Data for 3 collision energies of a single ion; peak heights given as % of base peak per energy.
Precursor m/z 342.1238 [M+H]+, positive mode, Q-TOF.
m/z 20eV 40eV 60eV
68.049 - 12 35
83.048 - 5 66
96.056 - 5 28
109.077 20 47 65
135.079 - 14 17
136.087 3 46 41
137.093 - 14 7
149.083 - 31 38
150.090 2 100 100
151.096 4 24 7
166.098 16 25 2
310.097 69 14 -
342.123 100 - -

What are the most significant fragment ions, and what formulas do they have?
310.097 C12H16N5O3S+, 166.098 C8H12N3O+, 149.083 C7H9N4+, 136.087 C7H10N3+, 96.056 C4H6N3+, 68.049 C4H6N+
Give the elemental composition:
C13H19N5O4S
Any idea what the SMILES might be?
COCc1nc2n(n1)CCCC2NS(=O)(=O)c1c(C)noc1C
